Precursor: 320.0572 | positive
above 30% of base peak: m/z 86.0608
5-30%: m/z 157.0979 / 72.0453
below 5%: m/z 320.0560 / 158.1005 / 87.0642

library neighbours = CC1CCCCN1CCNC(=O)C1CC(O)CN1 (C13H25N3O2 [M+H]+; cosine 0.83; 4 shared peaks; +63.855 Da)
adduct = [M+H]+
formula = C12H15Cl2N3O3
smiles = O=C(NCCOc1ncc(Cl)cc1Cl)C1COCCN1
instrument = Bruker timsTOF Pro 2
collision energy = stepped 20/40/60 eV
ccs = 237.3
